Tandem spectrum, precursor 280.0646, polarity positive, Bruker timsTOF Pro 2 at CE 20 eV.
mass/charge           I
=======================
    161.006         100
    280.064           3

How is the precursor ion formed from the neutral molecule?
[M+H]+
Which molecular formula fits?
C13H13NO4S
Looking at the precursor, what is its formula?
C13H14NO4S+
Proposed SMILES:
CC(O)(CNC(=O)c1csc2ccccc12)C(=O)O
Which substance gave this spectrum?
3-[(1-benzothiophen-3-yl)formamido]-2-hydroxy-2-methylpropanoic acid
